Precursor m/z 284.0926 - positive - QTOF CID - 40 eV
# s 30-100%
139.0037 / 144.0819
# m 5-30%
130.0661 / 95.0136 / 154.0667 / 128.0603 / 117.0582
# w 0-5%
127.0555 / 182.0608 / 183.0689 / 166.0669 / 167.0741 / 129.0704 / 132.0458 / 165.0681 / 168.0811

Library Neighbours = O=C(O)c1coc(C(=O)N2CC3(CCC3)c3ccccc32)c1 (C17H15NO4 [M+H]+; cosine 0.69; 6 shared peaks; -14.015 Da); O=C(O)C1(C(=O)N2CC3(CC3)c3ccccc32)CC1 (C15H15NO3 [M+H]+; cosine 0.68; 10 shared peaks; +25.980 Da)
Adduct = [M+H]+
Neutral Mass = 283.0845
Formula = C16H13NO4
Smiles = O=C(O)c1ccc(C(=O)N2CC3(CC3)c3ccccc32)o1
